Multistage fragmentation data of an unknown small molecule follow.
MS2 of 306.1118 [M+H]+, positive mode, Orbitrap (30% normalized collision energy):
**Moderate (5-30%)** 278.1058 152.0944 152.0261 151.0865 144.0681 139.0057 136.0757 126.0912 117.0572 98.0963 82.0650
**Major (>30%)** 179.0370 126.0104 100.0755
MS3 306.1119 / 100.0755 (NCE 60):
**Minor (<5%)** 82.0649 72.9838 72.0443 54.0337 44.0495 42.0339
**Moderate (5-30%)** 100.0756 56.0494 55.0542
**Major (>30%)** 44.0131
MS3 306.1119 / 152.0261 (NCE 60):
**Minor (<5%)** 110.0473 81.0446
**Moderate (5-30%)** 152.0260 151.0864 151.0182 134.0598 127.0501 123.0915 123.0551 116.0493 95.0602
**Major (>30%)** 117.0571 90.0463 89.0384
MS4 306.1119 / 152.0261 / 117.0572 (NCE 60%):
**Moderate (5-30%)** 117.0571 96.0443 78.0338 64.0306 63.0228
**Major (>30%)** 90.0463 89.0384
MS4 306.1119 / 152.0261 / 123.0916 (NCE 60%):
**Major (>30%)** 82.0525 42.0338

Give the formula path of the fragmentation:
C14H17ClN5O+, minus C9H7ClN4 gives C5H10NO+
1. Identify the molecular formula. C14H16ClN5O
2. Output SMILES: O=C1CCCCN1Cc1cn(Cc2cncc(Cl)c2)nn1
